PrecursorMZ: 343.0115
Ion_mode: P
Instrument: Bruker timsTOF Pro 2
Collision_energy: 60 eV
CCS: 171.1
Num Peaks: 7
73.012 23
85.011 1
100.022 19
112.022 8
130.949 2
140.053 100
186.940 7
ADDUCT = [M+H]+
NEUTRAL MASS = 342.0038
PRECURSOR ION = C13H16BrN2O2S+
FRAGMENTS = 186.940 C6H4BrO2+; 140.053 C7H10NS+; 100.022 C4H6NS+
FORMULA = C13H15BrN2O2S
RDBE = 7
GROUPS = amide; furan; thiazole; aryl bromide
SMILES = C(C)(C)(NC(=O)c1oc(Br)cc1C)c1ncc(C)s1
